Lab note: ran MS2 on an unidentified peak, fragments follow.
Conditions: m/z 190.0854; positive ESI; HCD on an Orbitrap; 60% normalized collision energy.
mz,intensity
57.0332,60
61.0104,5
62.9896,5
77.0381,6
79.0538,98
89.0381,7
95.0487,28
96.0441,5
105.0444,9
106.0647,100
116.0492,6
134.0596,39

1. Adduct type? [M+H-H2O]+
2. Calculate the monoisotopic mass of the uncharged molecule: 207.0895
3. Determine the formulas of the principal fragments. 134.0596 C8H8NO+, 116.0492 C8H6N+, 106.0647 C7H8N+, 95.0487 C6H7O+, 89.0381 C7H5+, 79.0538 C6H7+, 77.0381 C6H5+, 57.0332 C3H5O+
4. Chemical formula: C11H13NO3
5. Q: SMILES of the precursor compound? CCC(=O)Nc1c(C)cccc1C(=O)O
